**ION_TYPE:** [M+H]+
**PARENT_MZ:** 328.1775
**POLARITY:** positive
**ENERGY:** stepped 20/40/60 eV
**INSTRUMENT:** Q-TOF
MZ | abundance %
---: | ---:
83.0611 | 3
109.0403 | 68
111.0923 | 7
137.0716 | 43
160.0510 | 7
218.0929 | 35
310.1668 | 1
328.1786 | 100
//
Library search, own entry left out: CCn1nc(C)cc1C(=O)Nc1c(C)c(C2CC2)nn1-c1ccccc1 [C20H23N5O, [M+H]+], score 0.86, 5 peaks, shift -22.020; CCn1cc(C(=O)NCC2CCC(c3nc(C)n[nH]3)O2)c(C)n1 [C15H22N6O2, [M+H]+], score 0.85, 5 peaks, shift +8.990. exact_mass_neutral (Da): 327.1695. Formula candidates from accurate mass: C17H21N5O2 (+2.1 ppm), C14H25ClF3N3 (+4.0 ppm), C11H26ClN5O4 (+8.8 ppm), C12H19F2N9 (-8.9 ppm), C14H22F5N3 (-9.7 ppm); 30 CHNOPSFCl formulas within 10 ppm. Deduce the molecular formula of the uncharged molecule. C17H21N5O2. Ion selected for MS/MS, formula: C17H22N5O2+. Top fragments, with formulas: 218.0929 C11H12N3O2+, 137.0716 C7H9N2O+, 109.0403 C5H5N2O+. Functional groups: amide, methoxy, benzene ring, imidazole, pyrazole. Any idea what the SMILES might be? CCn1nc(C)cc1C(=O)Nc1nc2ccccc2n1CCOC.
